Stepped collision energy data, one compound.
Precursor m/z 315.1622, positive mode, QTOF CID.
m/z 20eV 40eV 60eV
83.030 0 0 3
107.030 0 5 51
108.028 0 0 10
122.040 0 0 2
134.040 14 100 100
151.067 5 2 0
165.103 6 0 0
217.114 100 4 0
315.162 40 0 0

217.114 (C13H14FN2+) is most intense at low collision energy but is overtaken by 134.040 (C8H5FN+) at high collision energy.
adduct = [M+H]+
fragments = 217.114 C13H14FN2+, 134.040 C8H5FN+, 107.030 C7H4F+
formula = C17H19FN4O
smiles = Cn1cc(OC2CCCC2NCc2ccc(C#N)cc2F)cn1
